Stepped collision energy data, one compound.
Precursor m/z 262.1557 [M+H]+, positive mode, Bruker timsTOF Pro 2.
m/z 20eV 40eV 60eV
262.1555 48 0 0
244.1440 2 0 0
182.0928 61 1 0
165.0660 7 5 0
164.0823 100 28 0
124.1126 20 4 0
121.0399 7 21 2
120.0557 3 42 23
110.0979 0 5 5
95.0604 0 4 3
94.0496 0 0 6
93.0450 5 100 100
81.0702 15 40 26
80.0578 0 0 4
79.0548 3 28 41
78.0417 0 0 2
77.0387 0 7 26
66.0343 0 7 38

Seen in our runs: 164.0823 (C8H10N3O+) tops the low-energy scan, 93.0450 (C5H5N2+) tops the high-energy scan.
{"fragments": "182.0928 C8H12N3O2+; 164.0823 C8H10N3O+; 124.1126 C8H14N+; 121.0399 C6H5N2O+; 120.0557 C6H6N3+; 93.0450 C5H5N2+; 81.0702 C6H9+; 79.0548 C6H7+", "formula": "C14H19N3O2", "smiles": "Cc1cnc(C(=O)N2CCOC3(CCCC3)C2)cn1"}
